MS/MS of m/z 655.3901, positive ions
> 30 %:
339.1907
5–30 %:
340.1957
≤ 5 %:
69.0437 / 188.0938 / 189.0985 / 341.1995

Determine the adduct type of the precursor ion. [2M+Na]+
Neutral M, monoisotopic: 316.2012
Deduce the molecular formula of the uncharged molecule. C16H24N6O
Write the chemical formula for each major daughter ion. 339.1907 C16H24N6NaO+
Identify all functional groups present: amide, piperidine, pyrazole
In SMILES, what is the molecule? Cn1cc(C(=O)N2CCCC(n3ccnn3)C2)c(C(C)(C)C)n1
What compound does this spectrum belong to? 1-(3-tert-butyl-1-methyl-1H-pyrazole-4-carbonyl)-3-(1H-1,2,3-triazol-1-yl)piperidine
MS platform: Bruker timsTOF Pro 2
Energy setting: 60 eV
CCS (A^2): 252.0
